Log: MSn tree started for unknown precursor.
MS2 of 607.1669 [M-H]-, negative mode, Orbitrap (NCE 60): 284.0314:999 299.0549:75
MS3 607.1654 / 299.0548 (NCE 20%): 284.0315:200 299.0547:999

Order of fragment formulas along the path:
C28H31O15-, minus C12H20O9 gives C16H11O6-
1. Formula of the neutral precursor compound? C28H32O15
2. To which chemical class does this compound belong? Phenylpropanoids and polyketides > Flavonoids > Flavonoid glycosides
3. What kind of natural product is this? Shikimates and Phenylpropanoids / Flavonoids
4. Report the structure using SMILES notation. c1cc(-c2cc(=O)c3c(O)cc(OC4OC(COC5OC(C)C(O)C(O)C5O)C(O)C(O)C4O)cc3o2)cc(O)c1OC
5. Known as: diosmin
6. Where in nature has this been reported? Citrus reticulata, Citrus deliciosa, Pratia nummularia, Mentha x piperita and others
